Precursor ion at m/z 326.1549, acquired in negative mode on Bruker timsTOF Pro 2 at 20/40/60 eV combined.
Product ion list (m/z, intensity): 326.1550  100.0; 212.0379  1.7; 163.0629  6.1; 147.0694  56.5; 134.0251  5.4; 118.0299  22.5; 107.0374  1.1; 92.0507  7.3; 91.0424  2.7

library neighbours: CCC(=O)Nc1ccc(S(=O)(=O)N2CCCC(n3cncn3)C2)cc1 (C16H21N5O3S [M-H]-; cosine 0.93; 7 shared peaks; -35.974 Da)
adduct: [M-H]-
neutral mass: 327.1617
formula: C15H25N3O3S
smiles: CCN(CC)CCNS(=O)(=O)c1ccc(NC(=O)CC)cc1
